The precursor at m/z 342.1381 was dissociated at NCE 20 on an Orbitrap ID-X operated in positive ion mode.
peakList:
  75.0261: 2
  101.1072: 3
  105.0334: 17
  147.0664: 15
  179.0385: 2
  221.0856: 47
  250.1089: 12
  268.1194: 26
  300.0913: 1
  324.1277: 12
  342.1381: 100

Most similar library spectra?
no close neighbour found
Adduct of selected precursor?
[M+H]+
Candidate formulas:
C13H24FNO6S (0.0 ppm), C17H19N5OS (-0.6 ppm), C18H25Cl2NO (-1.5 ppm), C15H26Cl2FNO2 (-4.8 ppm); 27 CHNOPSFCl formulas within 5 ppm
Formula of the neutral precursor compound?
C17H19N5OS
Hallmark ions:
105.0334 = benzoyl
Sum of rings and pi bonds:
11
Best-matching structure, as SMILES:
CC(C)Sc1ccc2nnc(CCNC(=O)c3ccccc3)n2n1
